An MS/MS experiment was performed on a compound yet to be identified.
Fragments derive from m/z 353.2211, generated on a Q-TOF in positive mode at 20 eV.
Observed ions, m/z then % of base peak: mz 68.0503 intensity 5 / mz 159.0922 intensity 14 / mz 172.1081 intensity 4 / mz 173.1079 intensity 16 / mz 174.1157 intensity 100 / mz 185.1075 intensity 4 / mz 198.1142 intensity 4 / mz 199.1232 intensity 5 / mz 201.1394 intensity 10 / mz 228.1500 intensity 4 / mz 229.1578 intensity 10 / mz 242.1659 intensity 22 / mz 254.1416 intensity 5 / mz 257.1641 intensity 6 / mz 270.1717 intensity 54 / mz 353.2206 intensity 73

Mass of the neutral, [M+H]+ basis: 353.2211 - 1.0073 = 352.2138 Da
Considering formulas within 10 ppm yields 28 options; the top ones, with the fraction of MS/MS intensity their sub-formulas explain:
C15H25FN8O +0.8 ppm, 78%
C18H24N8 +4.1 ppm, 97%
C15H28N8S -5.5 ppm, 75%
C17H28N4O4 +7.9 ppm, 83%
C18H24N8 is favoured by the fragmentation data (+4.1 ppm; RDBE 11).
Product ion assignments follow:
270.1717 C15H20N5+, loss of C3H5N3
257.1641 C14H19N5+, loss of C4H6N3
254.1416 C14H16N5+, loss of C4H9N3
174.1157 C11H14N2+, loss of C7H11N6
173.1079 C11H13N2+, loss of C7H12N6
159.0922 C10H11N2+, loss of C8H14N6
68.0503 C4H6N+, loss of C14H19N7
Substructures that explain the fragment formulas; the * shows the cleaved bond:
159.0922 *N1CC(C)CN(*)c2ccccc21
Record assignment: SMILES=CC1CN(Cc2cnnn2C)c2ccccc2N(Cc2cnnn2C)C1; formula=C18H24N8
